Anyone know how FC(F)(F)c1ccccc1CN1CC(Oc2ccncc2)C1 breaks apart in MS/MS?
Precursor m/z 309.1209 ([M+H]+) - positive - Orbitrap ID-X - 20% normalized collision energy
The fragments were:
309.1205:1.00 C16H16F3N2O+ | 214.0836:0.48 C11H11F3N+ | 159.0414:0.36 C8H6F3+ | 266.0785:0.16 | 134.0598:0.08 C8H8NO+ | 194.0774:0.04 C11H10F2N+ | 269.1084:0.04 C16H14FN2O+ | 150.0713:0.02 C9H9FN+
